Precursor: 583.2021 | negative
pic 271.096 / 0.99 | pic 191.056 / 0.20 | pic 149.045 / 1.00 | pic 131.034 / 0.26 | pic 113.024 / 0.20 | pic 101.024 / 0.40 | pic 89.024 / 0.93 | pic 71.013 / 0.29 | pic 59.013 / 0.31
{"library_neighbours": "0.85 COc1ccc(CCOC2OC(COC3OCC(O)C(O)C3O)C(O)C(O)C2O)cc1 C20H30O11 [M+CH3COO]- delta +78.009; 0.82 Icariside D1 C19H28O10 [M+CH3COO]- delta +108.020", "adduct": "[M-H]-", "formula": "C27H36O14", "class": "Organoheterocyclic compounds / Benzopyrans", "smiles": "c1c(C)oc2cc3c(c(OC)c2c1=O)CC(C(C)(C)OC1OC(COC2OCC(O)(CO)C2O)C(O)C(O)C1O)O3", "instrument": "Orbitrap ID-X", "collision_energy": "NCE 30%"}
